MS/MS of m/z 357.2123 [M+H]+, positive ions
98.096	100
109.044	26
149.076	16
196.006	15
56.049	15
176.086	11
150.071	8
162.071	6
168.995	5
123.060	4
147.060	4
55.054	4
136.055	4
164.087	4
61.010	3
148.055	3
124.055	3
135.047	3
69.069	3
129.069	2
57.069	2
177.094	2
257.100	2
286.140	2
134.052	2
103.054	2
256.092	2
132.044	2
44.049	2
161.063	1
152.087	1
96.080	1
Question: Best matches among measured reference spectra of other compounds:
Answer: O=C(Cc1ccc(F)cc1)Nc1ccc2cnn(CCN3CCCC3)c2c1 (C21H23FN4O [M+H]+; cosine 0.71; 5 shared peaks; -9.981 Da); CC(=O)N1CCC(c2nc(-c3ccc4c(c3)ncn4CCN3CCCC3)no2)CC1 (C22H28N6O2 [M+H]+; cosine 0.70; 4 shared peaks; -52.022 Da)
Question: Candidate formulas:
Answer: C18H35Cl2FO (+0.3 ppm), C19H33ClN2S (-0.8 ppm), C22H26F2N2 (-3.9 ppm), C20H28N4S (+4.4 ppm); 20 CHNOPSFCl formulas within 5 ppm
Question: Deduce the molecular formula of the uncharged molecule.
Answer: C22H26F2N2
Question: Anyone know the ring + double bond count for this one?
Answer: 10
Question: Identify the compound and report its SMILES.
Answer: Fc1ccc(C2CCCN(CCN3CCCC3)c3cc(F)ccc32)cc1
Question: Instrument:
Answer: Orbitrap ID-X
Question: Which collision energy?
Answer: NCE 60
